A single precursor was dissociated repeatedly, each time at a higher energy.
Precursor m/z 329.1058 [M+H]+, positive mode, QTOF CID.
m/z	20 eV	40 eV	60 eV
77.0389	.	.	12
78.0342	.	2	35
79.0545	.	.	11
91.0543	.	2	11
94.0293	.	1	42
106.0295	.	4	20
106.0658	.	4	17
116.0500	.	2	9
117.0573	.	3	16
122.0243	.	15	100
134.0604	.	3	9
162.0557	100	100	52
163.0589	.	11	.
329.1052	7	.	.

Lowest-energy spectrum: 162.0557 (C9H8NO2+) on top. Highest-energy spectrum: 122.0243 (C6H4NO2+) on top.
FRAGMENTS: 162.0557 C9H8NO2+, 122.0243 C6H4NO2+, 117.0573 C8H7N+, 106.0658 C7H8N+, 106.0295 C6H4NO+, 94.0293 C5H4NO+, 91.0543 C7H7+, 78.0342 C5H4N+
FORMULA: C18H17ClN2O2
SMILES: CC1Cc2cc(Cl)ccc2N1C(=O)c1cccn(C2CC2)c1=O
